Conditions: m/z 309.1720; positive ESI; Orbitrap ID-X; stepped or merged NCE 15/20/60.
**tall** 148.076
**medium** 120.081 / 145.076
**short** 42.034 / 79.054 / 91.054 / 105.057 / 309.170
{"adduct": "[M+H]+", "neutral_mass": "308.1637", "formula": "C18H20N4O", "fragments": "148.076 C9H10NO+, 145.076 C9H9N2+, 120.081 C8H10N+, 79.054 C6H7+, 42.034 C2H4N+", "groups": "amide; aniline nitrogen; benzene ring; pyrazole", "smiles": "CN(C)c1ccc(C(=O)NCc2nn(C)c3ccccc23)cc1", "name": "4-(DIMETHYLAMINO)-N-[(1-METHYL-1H-INDAZOL-3-YL)METHYL]BENZAMIDE"}
